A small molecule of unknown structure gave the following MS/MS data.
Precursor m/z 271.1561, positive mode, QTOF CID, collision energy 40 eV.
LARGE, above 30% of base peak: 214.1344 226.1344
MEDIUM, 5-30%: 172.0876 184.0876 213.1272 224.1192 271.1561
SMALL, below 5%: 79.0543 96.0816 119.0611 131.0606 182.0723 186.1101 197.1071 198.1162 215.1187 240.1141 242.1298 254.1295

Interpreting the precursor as [M+H]+ gives M = 271.1561 - 1.0073, i.e. 270.1488 Da.
Filtering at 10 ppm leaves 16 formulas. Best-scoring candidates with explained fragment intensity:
C15H18N4O +2.8 ppm, 97%
C7H22N6O3S +5.2 ppm, 79%
C10H18F4N4 +7.6 ppm, 30%
C8H15FN10 +8.5 ppm, 34%
The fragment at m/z 131.0606 argues against C7H22N6O3S, since only C15H18N4O gives a fit, namely C8H7N2+.
On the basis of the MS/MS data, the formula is C15H18N4O (+2.8 ppm; 9 rings and double bonds).
Annotated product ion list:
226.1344 C14H16N3+, loss of formamide (or NH3 + CO) (CH3NO)
224.1192 C14H14N3+, loss of CH5NO
214.1344 C13H16N3+, loss of C2H3NO
184.0876 C11H10N3+, loss of C4H9NO
172.0876 C10H10N3+, loss of C5H9NO
Final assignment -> 2-amino-N-(4-{5H,6H,7H,8H-imidazo[1,5-a]pyridin-3-yl}phenyl)acetamide, C15H18N4O, NCC(=O)Nc1ccc(-c2ncc3n2CCCC3)cc1
